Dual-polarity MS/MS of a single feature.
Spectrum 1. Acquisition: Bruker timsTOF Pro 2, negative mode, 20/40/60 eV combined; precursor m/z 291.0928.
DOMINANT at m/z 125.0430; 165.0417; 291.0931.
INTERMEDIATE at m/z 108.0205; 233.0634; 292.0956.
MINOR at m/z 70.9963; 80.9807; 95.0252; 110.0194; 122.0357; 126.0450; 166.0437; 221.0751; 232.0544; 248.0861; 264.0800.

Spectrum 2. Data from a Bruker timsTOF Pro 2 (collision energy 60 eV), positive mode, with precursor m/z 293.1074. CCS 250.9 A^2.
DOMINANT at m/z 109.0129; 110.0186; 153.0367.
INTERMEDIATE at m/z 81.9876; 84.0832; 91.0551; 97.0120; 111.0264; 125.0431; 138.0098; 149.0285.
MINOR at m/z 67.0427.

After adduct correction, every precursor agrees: 292.1001 from 291.0928 as [M-H]-, 292.1001 from 293.1074 as [M+H]+.
Question: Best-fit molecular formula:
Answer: C13H16N4O2S
Question: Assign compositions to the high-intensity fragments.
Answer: from the [M-H]- precursor, 165.0417 C6H5N4O2-; 125.0430 C7H9S-; 110.0194 C6H6S-; 108.0205 C4H2N3O-
Question: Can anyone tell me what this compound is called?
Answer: N-[1-(carbamoylmethyl)-1H-pyrazol-4-yl]-5-ethyl-4-methylthiophene-2-carboxamide
Question: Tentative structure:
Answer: CCc1sc(C(=O)Nc2cnn(CC(N)=O)c2)cc1C
